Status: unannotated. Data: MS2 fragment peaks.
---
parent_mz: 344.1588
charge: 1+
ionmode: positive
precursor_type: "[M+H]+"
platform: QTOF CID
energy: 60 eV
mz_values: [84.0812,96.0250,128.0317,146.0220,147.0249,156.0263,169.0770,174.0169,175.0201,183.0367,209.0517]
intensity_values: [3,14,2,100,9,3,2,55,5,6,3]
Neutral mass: 343.1508
Give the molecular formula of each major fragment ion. 209.0517 C10H7F2N2O+, 183.0367 C8H5F2N2O+, 174.0169 C7H3F3NO+, 146.0220 C6H3F3N+, 84.0812 C5H10N+
m/z 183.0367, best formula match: C8H5F2N2O+
Which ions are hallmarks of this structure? 84.0812 = tetrahydropyridinium (piperidine type)
Deduce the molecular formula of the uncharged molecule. C16H20F3N3O2
Annotated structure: O=C(c1cccnc1C(F)(F)F)N1CCCC(NC(=O)C(C)C)C1
